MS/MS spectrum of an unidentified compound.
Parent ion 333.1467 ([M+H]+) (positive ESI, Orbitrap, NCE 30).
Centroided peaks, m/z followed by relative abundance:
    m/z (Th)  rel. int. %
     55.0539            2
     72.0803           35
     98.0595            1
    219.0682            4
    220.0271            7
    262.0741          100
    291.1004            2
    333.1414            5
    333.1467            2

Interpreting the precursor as [M+H]+ gives M = 333.1467 - 1.0073, i.e. 332.1394 Da.
Elemental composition C17H21ClN4O (-2.9 ppm, RDBE 9), picked from 31 formulas within 5 ppm.
With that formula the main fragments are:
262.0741 C13H13ClN3O+, loss of C4H9N
220.0271 C10H7ClN3O+, loss of C7H15N
219.0682 C12H12ClN2+, loss of C5H10N2O
72.0803 C4H10N+, loss of C13H12ClN3O
Cleaved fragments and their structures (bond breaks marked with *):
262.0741 *C(=O)Nc1cnn(-c2ccccc2Cl)c1C(C)C
220.0271 *C(=O)Nc1cnn(-c2ccccc2Cl)c1*
219.0682 *c1cnn(-c2ccccc2Cl)c1C(C)C
72.0803 *N1CC(C)C1
Here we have N-[1-(2-chlorophenyl)-5-(propan-2-yl)-1H-pyrazol-4-yl]-3-methylazetidine-1-carboxamide, C17H21ClN4O, whose SMILES is CC1CN(C(=O)Nc2cnn(-c3ccccc3Cl)c2C(C)C)C1.
